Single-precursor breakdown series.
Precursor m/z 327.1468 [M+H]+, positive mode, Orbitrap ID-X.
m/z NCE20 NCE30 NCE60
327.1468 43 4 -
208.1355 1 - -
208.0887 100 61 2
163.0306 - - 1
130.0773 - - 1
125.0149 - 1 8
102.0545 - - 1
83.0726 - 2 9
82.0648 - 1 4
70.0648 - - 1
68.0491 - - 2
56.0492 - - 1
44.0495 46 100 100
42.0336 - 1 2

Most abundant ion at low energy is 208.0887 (C12H15ClN+); at high energy it is 44.0495 (C2H6N+).
{"formula": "C16H23ClN2O3", "smiles": "COC(=O)NCCOC(c1cccc(Cl)c1)C1CCCNC1"}
